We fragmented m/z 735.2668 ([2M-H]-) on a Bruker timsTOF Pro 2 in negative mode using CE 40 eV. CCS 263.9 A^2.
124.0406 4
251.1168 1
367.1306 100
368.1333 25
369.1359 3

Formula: C20H20N2O5
Fragments: 367.1306 C20H19N2O5-
Rdbe: 12
Smiles: CC(=O)OCCc1cccc(NC(=O)c2cccc(N3CCOC3=O)c2)c1
